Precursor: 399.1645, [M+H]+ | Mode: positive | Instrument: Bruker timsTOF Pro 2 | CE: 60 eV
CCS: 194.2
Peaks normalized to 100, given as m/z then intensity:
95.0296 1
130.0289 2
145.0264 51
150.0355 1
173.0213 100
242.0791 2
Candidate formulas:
C18H21F3N4O3 (+1.6 ppm), C10H26ClF3N8OS (-4.7 ppm), C17H25F3O7 (+5.0 ppm), C26H23ClN2 (+5.6 ppm), C16H29F2N2O3PS (-8.1 ppm); 124 CHNOPSFCl formulas within 10 ppm
Molecular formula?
C18H21F3N4O3
What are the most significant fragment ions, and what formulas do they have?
173.0213 C8H4F3O+, 145.0264 C7H4F3+
Fragment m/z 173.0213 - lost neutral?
C10H18N4O2
Can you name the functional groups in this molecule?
amide, imide, tertiary amine, urea, benzene ring, piperazine, trifluoromethyl
Deduced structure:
O=C(CN1CCN(C(=O)c2ccccc2C(F)(F)F)CC1)NC(=O)NC1CC1
